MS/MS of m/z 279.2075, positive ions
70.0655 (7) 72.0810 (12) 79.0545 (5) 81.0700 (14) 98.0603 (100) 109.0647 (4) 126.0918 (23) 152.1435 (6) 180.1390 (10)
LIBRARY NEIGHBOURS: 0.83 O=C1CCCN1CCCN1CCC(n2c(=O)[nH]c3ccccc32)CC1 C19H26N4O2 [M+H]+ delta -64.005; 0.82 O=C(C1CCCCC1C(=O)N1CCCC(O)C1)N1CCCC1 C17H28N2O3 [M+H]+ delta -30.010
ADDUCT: [M+H]+
NEUTRAL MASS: 278.1994
FORMULA: C16H26N2O2
FRAGMENTS: 126.0918 C7H12NO+; 98.0603 C5H8NO+; 81.0700 C6H9+
RDBE: 5
SMILES: O=C(C1CCC(C(=O)N2CCCC2)CC1)N1CCCC1
INSTRUMENT: Bruker timsTOF Pro 2
COLLISION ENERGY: 60 eV
CCS: 168.2
